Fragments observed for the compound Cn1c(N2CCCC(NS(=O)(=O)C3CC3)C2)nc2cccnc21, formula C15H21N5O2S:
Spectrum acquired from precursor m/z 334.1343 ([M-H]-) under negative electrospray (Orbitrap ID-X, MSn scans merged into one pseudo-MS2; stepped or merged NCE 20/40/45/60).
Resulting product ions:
61.9705 30 NOS-
63.9623 38 O2S-
78.9733 40 HNO2S-
79.9811 58 H2NO2S-
105.0010 15 C3H5O2S-
120.0122 100 C3H6NO2S-
334.1331 47 C15H20N5O2S-
